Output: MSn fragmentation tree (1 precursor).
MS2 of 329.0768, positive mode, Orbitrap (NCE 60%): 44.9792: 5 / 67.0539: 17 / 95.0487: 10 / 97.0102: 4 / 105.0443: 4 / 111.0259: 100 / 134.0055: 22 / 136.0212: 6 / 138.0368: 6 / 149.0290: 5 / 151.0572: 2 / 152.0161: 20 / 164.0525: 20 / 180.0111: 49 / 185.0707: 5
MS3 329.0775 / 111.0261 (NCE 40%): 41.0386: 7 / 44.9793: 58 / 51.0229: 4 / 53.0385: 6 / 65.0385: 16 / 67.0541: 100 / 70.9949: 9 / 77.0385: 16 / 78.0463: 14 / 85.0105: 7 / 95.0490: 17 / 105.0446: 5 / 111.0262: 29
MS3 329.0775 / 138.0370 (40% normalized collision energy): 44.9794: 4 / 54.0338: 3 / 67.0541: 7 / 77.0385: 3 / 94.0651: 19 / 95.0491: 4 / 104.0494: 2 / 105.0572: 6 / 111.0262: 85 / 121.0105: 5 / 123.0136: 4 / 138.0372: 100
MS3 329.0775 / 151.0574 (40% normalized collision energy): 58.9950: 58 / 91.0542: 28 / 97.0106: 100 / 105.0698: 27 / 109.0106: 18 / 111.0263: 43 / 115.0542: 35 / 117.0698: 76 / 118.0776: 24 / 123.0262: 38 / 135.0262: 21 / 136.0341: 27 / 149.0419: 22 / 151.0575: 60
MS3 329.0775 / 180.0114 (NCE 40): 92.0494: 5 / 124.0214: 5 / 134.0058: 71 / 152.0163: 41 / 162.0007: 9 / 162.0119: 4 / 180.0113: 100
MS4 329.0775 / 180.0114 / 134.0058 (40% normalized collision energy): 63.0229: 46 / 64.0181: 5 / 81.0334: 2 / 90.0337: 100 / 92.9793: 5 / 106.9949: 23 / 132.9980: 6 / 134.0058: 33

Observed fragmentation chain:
C17H17N2OS2+, minus C11H10N2OS gives C6H7S+
C17H17N2OS2+, minus C10H9NOS gives C7H8NS+
C17H17N2OS2+, minus C8H6N2OS gives C9H11S+
Adduct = [M+H]+
Formula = C17H16N2OS2
Smiles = O=C(c1nc2ccccc2s1)N(CCc1cccs1)C1CC1
